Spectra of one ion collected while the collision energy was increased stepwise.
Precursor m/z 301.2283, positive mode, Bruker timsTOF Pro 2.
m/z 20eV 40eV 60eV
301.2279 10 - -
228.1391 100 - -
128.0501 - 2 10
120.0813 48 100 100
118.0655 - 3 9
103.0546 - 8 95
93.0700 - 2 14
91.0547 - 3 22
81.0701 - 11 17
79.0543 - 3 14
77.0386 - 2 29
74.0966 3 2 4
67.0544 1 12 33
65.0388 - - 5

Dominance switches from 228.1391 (C15H18NO+) to 120.0813 (C8H10N+) across the collision energy range.
1. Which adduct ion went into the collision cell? [M+H]+
2. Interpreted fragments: 228.1391 C15H18NO+, 120.0813 C8H10N+, 103.0546 C8H7+, 93.0700 C7H9+, 91.0547 C7H7+, 81.0701 C6H9+, 79.0543 C6H7+, 77.0386 C6H5+
3. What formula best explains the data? C19H28N2O
4. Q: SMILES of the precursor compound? CCN(CC)C(CNC(=O)CC1C=CCC1)c1ccccc1
